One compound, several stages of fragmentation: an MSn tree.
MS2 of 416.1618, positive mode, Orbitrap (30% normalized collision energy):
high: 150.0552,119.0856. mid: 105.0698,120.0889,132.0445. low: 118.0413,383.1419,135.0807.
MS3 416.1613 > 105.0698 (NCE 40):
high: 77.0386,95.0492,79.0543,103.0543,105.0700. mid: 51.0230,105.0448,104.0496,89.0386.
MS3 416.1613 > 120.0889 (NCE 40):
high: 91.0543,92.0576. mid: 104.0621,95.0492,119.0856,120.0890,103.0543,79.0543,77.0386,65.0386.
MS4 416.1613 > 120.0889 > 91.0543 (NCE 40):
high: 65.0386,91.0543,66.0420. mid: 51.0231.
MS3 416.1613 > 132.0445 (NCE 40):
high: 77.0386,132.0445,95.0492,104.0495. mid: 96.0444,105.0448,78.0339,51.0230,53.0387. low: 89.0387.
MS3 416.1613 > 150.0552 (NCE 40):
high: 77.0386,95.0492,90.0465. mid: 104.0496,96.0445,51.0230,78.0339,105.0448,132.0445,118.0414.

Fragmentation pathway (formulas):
C24H22N3O4+ -(C16H13N3O4)-> C8H9+
C24H22N3O4+ -(C16H16N2O3)-> C8H6NO+
C24H22N3O4+ -(C16H14N2O2)-> C8H8NO2+
{"adduct": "[M+H]+", "formula": "C24H21N3O4", "smiles": "c1ccc2c(c1)c(=O)n(CCc1ccccc1)c(=O)n2Cc1ccc(C(=O)NO)cc1"}
